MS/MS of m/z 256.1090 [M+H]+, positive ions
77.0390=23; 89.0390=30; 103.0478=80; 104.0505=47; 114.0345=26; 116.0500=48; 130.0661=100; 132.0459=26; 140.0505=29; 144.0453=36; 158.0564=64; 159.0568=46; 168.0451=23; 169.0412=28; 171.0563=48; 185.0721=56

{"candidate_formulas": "C9H16F3N3S (+0.1 ppm), C7H13N9S (+1.0 ppm), C14H13N3O2 (+3.7 ppm), C9H19FNO4P (-7.2 ppm); 17 CHNOPSFCl formulas within 10 ppm", "formula": "C14H13N3O2", "fragments": "171.0563 C10H7N2O+; 169.0412 C10H5N2O+; 77.0390 C6H5+", "diagnostic_ions": "77.0390 = phenyl", "smiles": "c1ccc2c(c1)oc1c(N3CCOCC3)ncnc12", "instrument": "Bruker timsTOF Pro 2", "collision_energy": "60 eV"}
